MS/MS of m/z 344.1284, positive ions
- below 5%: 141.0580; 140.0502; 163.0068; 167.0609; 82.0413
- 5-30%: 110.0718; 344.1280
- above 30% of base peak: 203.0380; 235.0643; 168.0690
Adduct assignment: [M+H]+. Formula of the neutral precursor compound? C17H18ClN5O. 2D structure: Clc1cc(N2CC(OC)CC2c2nnc3n2CCC3)ccc1C#N. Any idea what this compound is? 2-chloro-4-[(2S,4R)-4-methoxy-2-{5H,6H,7H-pyrrolo[2,1-c][1,2,4]triazol-3-yl}pyrrolidin-1-yl]benzonitrile. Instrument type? Bruker timsTOF Pro 2. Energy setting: 20/40/60 eV combined. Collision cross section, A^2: 185.3.
